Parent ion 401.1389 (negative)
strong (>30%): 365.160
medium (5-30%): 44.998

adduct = [M+Cl]-
formula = C20H22N4O3
fragments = 365.160 C20H21N4O3-
smiles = c1(Nc2cc(C)cc(C)c2)nc(=O)c(Cc2ccc(OC)c(OC)c2)n[nH]1
instrument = Orbitrap ID-X
collision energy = NCE 20
